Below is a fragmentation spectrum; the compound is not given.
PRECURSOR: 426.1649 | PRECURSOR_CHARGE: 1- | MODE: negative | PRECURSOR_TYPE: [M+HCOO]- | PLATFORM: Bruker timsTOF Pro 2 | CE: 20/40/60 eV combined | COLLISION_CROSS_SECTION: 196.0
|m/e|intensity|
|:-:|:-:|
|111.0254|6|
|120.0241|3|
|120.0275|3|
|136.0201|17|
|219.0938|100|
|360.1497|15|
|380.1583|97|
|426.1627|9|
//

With [M+HCOO]- as the ion type, we get M = 426.1649 - 44.9982 = 381.1667.
Within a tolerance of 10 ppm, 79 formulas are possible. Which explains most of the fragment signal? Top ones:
C19H22F3N3O2 +0.7 ppm, 100%
C12H22F3N9S -1.1 ppm, 100%
C14H20FN9O3 -1.6 ppm, 100%
Same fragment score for C19H22F3N3O2 and C12H22F3N9S; reported formula C19H22F3N3O2 (error +0.7 ppm, RDBE 9).
Which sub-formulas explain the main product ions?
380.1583 C19H21F3N3O2-, loss of formic acid from the adduct (CH2O2)
360.1497 C19H20F2N3O2-, loss of CH3FO2
219.0938 C12H12FN2O-, loss of C8H11F2NO3
136.0201 C7H3FNO-, loss of C13H20F2N2O3
120.0275 C4H4F2NO-, loss of C16H19FN2O3
Formula C19H22F3N3O2 - structure O=C(NCC1CCCC1(F)F)N1CCC(c2noc3cc(F)ccc23)CC1.
